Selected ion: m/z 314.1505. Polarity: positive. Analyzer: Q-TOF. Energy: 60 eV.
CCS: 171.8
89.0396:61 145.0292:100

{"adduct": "[M+H]+", "formula": "C17H19N3O3", "precursor_ion": "C17H20N3O3+", "fragments": "145.0292 C9H5O2+, 89.0396 C7H5+", "smiles": "O=C(c1cc2ccccc2o1)N1CCC(N2CCNC2=O)CC1"}
